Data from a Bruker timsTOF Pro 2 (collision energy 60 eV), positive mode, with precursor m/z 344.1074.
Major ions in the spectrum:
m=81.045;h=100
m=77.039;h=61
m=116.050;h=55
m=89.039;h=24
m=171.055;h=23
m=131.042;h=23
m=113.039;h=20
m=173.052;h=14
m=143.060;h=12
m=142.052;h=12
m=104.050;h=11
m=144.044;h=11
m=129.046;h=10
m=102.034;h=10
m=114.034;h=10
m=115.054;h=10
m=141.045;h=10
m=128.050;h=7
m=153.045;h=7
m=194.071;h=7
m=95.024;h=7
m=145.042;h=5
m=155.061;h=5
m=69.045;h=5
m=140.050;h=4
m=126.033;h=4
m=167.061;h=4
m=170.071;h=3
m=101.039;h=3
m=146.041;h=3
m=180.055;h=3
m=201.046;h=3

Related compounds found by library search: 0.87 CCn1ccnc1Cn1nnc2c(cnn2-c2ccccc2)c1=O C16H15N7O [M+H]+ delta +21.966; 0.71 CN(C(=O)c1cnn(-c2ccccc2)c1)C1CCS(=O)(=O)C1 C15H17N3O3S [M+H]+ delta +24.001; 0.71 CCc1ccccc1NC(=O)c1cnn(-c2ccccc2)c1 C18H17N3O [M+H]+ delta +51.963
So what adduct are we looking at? [M+H]+
Possible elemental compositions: C15H11F2N7O (+2.4 ppm), C19H15F2NO3 (-5.5 ppm), C9H16ClF2N7O3 (+8.7 ppm), C16H16F3NO4 (-8.8 ppm); 77 CHNOPSFCl formulas within 10 ppm
What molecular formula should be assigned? C15H11F2N7O
Diagnostic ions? 77.039 = phenyl
Deduced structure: O=c1c2cnn(-c3ccccc3)c2nnn1Cc1nccn1C(F)F
